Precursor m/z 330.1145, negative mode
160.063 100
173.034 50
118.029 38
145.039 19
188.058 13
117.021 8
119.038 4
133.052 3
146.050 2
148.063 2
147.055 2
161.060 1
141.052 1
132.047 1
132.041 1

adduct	[M-H]-
candidate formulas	C14H17N7OS (+0.7 ppm), C11H15F2N7O3 (+4.0 ppm), C18H21NO3S (-7.4 ppm); 58 CHNOPSFCl formulas within 10 ppm
formula	C14H17N7OS
precursor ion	C14H16N7OS-
fragments	188.058 C8H6N5O-; 173.034 C7H3N5O-; 160.063 C7H6N5-; 119.038 C5H3N4-; 117.021 C5HN4-
groups	amide, imidazole, thiazole, pyrimidine
smiles	Cc1nc(CN(C)C(=O)CN(C)c2ncnc3nc[nH]c23)cs1
instrument	Bruker timsTOF Pro 2
collision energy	40 eV
ccs	176.1
